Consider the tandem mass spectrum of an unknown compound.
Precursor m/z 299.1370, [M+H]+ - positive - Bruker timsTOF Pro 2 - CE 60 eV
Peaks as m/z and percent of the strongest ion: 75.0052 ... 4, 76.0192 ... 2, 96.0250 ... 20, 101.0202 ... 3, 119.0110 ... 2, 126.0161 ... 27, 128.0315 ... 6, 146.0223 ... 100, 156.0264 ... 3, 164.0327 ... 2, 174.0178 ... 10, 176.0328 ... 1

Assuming [M+H]+, subtracting the adduct gives 299.1370 - 1.0073 = 298.1297 Da for the neutral.
Of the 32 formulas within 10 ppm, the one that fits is C15H17F3N2O (+1.4 ppm, RDBE 7).
Sub-formulas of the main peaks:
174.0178 C7H3F3NO+, loss of C8H15N
146.0223 C6H3F3N+, loss of C9H15NO
The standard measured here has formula C15H17F3N2O and structure O=C(c1ccc(C(F)(F)F)nc1)N1CCC(CC2CC2)C1.
